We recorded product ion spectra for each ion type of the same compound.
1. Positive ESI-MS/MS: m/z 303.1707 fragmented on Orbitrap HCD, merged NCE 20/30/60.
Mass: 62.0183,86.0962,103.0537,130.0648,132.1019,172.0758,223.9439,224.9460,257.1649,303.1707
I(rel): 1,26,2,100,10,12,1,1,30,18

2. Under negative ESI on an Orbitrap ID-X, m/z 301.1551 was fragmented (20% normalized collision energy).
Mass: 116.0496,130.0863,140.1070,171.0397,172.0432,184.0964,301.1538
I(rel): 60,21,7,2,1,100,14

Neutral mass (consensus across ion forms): 302.1634 from 303.1707 as [M+H]+, 302.1624 from 301.1551 as [M-H]-
Formula	C17H22N2O3
Fragments	from the [M+H]+ precursor, 257.1649 C16H21N2O+, 172.0758 C11H10NO+, 132.1019 C6H14NO2+, 130.0648 C9H8N+, 86.0962 C5H12N+
Smiles	CC(C)CC(NC(=O)CCn1ccc2ccccc21)C(=O)O
